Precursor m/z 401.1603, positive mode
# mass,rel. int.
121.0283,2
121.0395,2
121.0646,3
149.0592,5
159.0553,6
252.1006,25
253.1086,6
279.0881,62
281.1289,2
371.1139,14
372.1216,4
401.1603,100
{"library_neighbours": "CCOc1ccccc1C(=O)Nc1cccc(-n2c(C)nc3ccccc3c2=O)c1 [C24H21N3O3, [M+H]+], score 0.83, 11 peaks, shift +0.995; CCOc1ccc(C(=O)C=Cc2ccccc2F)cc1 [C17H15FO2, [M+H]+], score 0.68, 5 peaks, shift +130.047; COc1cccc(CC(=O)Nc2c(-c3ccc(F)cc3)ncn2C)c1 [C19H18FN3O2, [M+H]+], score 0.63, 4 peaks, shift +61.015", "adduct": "[M+H]+", "neutral_mass": "400.1535", "formula": "C23H20N4O3", "precursor_ion": "C23H21N4O3+", "fragments": "371.1139 C21H15N4O3+, 279.0881 C15H11N4O2+, 253.1086 C14H13N4O+", "smiles": "N(C(=O)c1ccccc1OCC)c1ccc(-n2c(C)nc3ncccc3c2=O)cc1", "instrument": "Orbitrap ID-X", "collision_energy": "NCE 20/60 merged"}
